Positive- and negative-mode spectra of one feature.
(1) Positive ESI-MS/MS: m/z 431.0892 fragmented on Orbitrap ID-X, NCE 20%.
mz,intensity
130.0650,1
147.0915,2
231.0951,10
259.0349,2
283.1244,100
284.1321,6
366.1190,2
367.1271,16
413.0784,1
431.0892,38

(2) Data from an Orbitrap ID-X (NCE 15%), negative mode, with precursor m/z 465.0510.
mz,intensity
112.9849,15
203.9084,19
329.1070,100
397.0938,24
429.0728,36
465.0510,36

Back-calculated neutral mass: 430.0819 from 431.0892 as [M+H]+; 430.0816 from 465.0510 as [M+Cl]-.
MolecularFormula: C21H19FN2O3S2. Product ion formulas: from the [M+Cl]- precursor, 429.0728 C21H18FN2O3S2-. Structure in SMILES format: c1cc(NC(=O)Cc2ccc(F)cc2)cc2c1CCCN2S(=O)(=O)c1cccs1.
